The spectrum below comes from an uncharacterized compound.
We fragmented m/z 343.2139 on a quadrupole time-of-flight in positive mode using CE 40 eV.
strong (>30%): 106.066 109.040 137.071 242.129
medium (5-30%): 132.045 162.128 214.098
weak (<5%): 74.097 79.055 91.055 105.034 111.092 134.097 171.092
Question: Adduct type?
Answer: [M+H]+
Question: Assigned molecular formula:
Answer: C19H26N4O2
Question: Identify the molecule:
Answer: N,N-diethyl-2-[(1-ethyl-3-methyl-1H-pyrazol-5-yl)formamido]-2-phenylacetamide
Question: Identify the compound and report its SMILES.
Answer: CCN(CC)C(=O)C(NC(=O)c1cc(C)nn1CC)c1ccccc1
